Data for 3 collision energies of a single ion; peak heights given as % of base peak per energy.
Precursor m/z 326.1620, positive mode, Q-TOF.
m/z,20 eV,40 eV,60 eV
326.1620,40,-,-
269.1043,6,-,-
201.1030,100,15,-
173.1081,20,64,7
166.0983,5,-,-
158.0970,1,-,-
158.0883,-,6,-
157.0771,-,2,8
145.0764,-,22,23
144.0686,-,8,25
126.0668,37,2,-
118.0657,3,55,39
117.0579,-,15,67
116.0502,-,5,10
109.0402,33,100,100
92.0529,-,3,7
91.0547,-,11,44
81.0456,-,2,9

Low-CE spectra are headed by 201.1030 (C12H13N2O+); high-CE spectra are headed by 109.0402 (C5H5N2O+).
- Adduct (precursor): [M+H]+
- Annotated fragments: 201.1030 C12H13N2O+; 173.1081 C11H13N2+; 145.0764 C9H9N2+; 144.0686 C9H8N2+; 126.0668 C5H8N3O+; 118.0657 C8H8N+; 117.0579 C8H7N+; 116.0502 C8H6N+
- Elemental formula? C17H19N5O2
- What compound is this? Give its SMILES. Cn1cnc(C(=O)NC2CC(=O)N(C3CC3)C2c2cccnc2)c1
- Assigned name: N-[(2S,3R)-1-cyclopropyl-5-oxo-2-(pyridin-3-yl)pyrrolidin-3-yl]-1-methyl-1H-imidazole-4-carboxamide
